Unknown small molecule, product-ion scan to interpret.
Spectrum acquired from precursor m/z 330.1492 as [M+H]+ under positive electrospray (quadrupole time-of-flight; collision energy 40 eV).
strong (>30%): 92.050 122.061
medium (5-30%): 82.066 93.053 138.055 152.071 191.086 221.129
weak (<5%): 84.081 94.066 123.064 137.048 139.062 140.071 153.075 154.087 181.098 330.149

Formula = C14H23N3O4S
Groups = methoxy, tertiary amine, sulfonamide, pyridine, pyrrolidine
Smiles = CCNS(=O)(=O)C1CCN(Cc2nccc(OC)c2OC)C1
